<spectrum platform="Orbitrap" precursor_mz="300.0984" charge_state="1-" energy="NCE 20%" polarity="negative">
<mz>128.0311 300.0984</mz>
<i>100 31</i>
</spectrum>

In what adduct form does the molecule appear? [M-H]-
What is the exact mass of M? 301.1060
Neutral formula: C13H17F2N3OS
Which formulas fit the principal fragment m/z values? 128.0311 C6H4F2N-
Please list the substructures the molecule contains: tertiary amine; aniline nitrogen; benzene ring; morpholine; aryl fluoride
Annotated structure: Fc1cc(F)cc(NC(=S)NCCN2CCOCC2)c1
